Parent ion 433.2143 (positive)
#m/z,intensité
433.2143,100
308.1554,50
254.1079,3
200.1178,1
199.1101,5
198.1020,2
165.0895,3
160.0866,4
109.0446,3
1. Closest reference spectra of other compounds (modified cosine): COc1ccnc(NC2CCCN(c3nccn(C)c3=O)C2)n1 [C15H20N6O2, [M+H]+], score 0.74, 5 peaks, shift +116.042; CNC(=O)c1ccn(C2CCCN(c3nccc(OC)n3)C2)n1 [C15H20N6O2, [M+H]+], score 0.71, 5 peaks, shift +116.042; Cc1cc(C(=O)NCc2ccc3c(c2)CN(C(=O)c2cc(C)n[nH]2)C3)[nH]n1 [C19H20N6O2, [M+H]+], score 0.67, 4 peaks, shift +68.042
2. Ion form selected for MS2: [M+H]+
3. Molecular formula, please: C24H25FN6O
4. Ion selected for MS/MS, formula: C24H26FN6O+
5. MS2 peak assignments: 308.1554 C19H19FN3+, 160.0866 C9H10N3+
6. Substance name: Mizolastine
7. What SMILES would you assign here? CN(c1nccc(=O)[nH]1)C1CCN(c2nc3ccccc3n2Cc2ccc(F)cc2)CC1
8. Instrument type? Orbitrap ID-X
9. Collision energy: NCE 20
